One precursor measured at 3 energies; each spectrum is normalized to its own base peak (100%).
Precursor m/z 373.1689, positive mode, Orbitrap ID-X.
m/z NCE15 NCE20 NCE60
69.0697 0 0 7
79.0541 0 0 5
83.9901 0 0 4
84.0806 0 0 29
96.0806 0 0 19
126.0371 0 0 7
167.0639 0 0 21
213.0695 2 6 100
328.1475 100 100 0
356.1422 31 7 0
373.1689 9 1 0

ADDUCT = [M+H]+
FRAGMENTS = 356.1422 C19H22N3O2S+, 328.1475 C18H22N3OS+, 167.0639 C8H11N2S+, 84.0806 C5H10N+
FORMULA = C19H24N4O2S
SMILES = CC(c1ccccc1)C(NC(=O)c1csc(N2CCCCC2)n1)C(N)=O
